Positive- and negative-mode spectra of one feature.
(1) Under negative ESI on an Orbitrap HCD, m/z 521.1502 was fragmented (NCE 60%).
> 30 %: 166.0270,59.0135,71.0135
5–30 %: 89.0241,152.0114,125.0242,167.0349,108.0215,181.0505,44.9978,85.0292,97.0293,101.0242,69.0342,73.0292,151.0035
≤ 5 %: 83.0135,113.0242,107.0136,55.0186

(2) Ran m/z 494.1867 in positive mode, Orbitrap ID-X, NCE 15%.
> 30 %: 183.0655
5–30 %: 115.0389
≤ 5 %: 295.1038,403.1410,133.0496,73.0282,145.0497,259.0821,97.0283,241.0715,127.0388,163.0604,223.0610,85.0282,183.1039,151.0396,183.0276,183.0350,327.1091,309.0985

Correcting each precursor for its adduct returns 476.1520 from 521.1502 as [M+HCOO]-, 476.1529 from 494.1867 as [M+NH4]+.
formula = C20H28O13
fragments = from the [M+NH4]+ precursor, 295.1038 C11H19O9+, 183.0655 C9H11O4+, 133.0496 C5H9O4+, 115.0389 C5H7O3+
smiles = COC(=O)c1ccc(OC)cc1OC1OC(COC2OCC(O)C(O)C2O)C(O)C(O)C1O
name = Primeverin
